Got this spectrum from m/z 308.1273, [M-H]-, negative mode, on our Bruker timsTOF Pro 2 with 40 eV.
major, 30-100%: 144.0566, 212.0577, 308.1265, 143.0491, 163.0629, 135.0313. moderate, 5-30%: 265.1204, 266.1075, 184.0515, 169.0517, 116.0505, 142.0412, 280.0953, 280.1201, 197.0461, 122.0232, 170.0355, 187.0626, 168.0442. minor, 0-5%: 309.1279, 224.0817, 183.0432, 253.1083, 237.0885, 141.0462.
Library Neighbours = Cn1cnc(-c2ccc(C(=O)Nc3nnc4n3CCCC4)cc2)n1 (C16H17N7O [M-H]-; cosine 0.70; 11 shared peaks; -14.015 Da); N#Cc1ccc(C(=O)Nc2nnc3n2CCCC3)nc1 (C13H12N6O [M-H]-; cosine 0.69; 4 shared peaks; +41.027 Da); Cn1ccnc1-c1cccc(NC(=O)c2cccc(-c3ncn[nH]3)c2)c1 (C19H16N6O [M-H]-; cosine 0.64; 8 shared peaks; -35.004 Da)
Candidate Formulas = C14H19F4NO2 (-2.0 ppm), C15H15N7O (+2.5 ppm), C9H17F2N7O3 (-4.9 ppm), C19H19NO3 (-6.2 ppm), C10H15F4N7 (+6.7 ppm); 35 CHNOPSFCl formulas within 10 ppm
Formula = C15H15N7O
Fragments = 280.0953 C13H10N7O-; 197.0461 C10H5N4O-; 184.0515 C10H6N3O-; 169.0517 C9H5N4-; 163.0629 C7H7N4O-; 144.0566 C8H6N3-; 142.0412 C8H4N3-; 135.0313 C5H3N4O-
Neutral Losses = C2H4 (ethylene) to 280.0953
Groups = amide; benzene ring
Smiles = n1cn[nH]c1-c1cccc(C(=O)Nc2nnc3n2CCCC3)c1
Name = 3-(1H-1,2,4-triazol-5-yl)-N-{5H,6H,7H,8H-[1,2,4]triazolo[4,3-a]pyridin-3-yl}benzamide
